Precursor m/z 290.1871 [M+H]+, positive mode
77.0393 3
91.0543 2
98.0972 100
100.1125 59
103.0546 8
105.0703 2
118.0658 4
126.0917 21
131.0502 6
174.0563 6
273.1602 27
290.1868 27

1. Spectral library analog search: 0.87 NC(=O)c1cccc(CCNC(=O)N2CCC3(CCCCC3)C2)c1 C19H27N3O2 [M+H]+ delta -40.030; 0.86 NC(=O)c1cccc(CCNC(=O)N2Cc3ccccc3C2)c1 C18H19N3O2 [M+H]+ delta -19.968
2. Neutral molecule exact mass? 289.1790
3. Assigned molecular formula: C16H23N3O2
4. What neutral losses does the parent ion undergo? H3N (ammonia) to 273.1602
5. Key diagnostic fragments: 91.0543 = benzyl/tropylium, 77.0393 = phenyl
6. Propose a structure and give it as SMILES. CC1CCN(C(=O)NCCc2cccc(C(N)=O)c2)CC1
7. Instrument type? Bruker timsTOF Pro 2
8. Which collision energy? stepped 20/40/60 eV
9. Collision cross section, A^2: 161.3
